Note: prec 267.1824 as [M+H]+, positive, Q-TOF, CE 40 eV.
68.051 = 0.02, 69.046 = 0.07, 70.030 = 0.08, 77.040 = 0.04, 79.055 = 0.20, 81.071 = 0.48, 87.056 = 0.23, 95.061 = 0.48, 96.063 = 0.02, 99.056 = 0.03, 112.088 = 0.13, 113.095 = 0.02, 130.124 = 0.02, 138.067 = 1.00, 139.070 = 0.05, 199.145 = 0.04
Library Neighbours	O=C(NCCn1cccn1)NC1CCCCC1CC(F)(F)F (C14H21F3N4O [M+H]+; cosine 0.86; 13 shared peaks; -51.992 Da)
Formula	C13H22N4O2
Smiles	COCC1(CNC(=O)NCCn2cccn2)CCC1
